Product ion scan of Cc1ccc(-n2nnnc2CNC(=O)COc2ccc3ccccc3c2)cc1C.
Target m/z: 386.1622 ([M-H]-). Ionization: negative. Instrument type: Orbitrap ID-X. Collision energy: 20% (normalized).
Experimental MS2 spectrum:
42.009:33|143.050:100|145.076:85|178.087:8|192.021:3|199.087:13|328.156:7 (C20H18N5-)|343.145:50|386.163:15 (C22H20N5O2-)
